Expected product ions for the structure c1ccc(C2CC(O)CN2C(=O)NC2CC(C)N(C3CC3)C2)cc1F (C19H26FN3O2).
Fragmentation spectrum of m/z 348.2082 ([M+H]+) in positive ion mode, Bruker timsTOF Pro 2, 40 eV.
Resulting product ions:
**strong (> 30 %)** 123.0609,124.1126,125.0714,147.0609,167.1184
**medium (5–30 %)** 82.0661,86.0243,103.0548,127.0544,164.0874,182.0981,190.0668,208.0773,348.2090
**weak (≤ 5 %)** 141.1389,146.0532
